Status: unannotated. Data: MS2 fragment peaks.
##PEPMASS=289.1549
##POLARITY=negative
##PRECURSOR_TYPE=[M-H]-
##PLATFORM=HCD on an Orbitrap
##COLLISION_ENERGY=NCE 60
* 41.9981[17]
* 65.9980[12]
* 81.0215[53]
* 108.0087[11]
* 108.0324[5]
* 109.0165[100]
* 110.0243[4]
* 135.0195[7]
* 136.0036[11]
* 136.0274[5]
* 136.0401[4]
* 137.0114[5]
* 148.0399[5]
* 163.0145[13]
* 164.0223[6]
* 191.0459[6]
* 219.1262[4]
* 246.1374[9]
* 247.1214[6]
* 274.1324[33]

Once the [M-H]- adduct is accounted for, M = 289.1549 + 1.0073 = 290.1622 Da.
Mass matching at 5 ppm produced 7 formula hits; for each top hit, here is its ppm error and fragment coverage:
C11H23ClN6O 0.0 ppm, 36%
C10H23N6O2P +0.6 ppm, 71%
C14H24F2N2S -2.2 ppm, 13%
C9H19FN8O2 +2.3 ppm, 68%
C16H22N2O3 -3.0 ppm, 100%
In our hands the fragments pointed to C16H22N2O3: -3.0 ppm, RDBE 7.
Main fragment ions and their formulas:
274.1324 C15H18N2O3-, loss of a methyl radical (CH3)
163.0145 C7H3N2O3-, loss of C9H18
109.0165 C5H3NO2-, loss of C11H18NO
81.0215 C4H3NO-, loss of C12H18NO2
41.9981 CNO-, loss of C15H21NO2; cyanate
Portions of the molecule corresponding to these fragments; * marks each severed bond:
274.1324 *Oc1c[nH]c(C(=O)NC2CC2C2CCCCC2)cc1=O
109.0165 *Oc1c[nH]c(*)cc1=O
81.0215 *C(=O)NC1CC1*
Note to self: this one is COc1c[nH]c(C(=O)NC2CC2C2CCCCC2)cc1=O, C16H22N2O3.
